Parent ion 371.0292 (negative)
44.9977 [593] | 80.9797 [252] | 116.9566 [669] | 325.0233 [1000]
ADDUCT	[M+HCOO]-
NEUTRAL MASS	326.0314
FORMULA	C14H15ClN2OS2
FRAGMENTS	325.0233 C14H14ClN2OS2-, 116.9566 C4H2ClS-
NEUTRAL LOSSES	CH2O2 (formic acid from the adduct) to 325.0233
SMILES	O=C(NC1CCN(Cc2ccsc2)C1)c1ccc(Cl)s1
INSTRUMENT	Orbitrap ID-X
COLLISION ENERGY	merged NCE 15/20/60
